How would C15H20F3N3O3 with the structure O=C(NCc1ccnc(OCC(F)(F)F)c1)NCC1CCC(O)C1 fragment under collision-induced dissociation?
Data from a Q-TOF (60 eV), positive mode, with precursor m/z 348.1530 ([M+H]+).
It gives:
m (5–30 %): [78.0341 [C5H4N+], 79.0551, 80.0507, 81.0704 [C6H9+], 93.0457, 106.0289 [C6H4NO+], 122.0467 [C6H6N2O+], 150.0432, 151.0506 [C7H7N2O2+], 158.0417 [C7H6F2NO+], 178.0487, 185.0522 [C8H7F2N2O+], 191.0558 [C8H8F3NO+], 205.0595 [C8H8F3N2O+]]
s (> 30 %): [90.0344, 105.0455, 133.0405, 171.0500, 213.0475 [C9H7F2N2O2+], 233.0539 [C9H8F3N2O2+]]
CCS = 177.4
